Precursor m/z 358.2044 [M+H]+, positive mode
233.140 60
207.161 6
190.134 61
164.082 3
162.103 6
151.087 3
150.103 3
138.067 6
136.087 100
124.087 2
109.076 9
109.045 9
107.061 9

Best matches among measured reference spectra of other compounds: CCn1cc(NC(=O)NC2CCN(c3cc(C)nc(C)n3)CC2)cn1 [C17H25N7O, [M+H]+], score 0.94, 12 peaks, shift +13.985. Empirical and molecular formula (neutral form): C19H24FN5O. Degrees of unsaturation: 10. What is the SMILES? Cc1cc(N2CCC(NC(=O)NCc3ccc(F)cc3)CC2)nc(C)n1. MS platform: Bruker timsTOF Pro 2. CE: 60 eV. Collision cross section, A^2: 192.7.
